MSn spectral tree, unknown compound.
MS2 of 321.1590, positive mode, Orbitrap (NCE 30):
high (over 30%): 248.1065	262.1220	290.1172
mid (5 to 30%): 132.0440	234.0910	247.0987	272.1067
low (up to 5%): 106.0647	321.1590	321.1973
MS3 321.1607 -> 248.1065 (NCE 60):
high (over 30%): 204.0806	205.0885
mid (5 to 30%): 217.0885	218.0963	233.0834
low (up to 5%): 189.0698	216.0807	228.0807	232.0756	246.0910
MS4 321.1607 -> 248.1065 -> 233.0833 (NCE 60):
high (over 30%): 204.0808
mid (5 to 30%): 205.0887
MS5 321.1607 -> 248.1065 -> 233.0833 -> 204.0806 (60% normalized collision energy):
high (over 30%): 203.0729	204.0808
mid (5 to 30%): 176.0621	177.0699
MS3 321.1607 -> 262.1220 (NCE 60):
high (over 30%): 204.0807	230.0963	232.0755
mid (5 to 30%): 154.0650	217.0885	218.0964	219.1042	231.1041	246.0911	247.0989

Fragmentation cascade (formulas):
C20H21N2O2+ -(C3H7NO)-> C17H14NO+ -(CH3)-> C16H11NO+ -(CHO)-> C15H10N+
C20H21N2O2+ -(C2H5NO)-> C18H16NO+
adduct: [M+H]+
formula: C20H20N2O2
smiles: COc1cccc(-c2[nH]c3ccccc3c2C2CCC(=O)N2C)c1
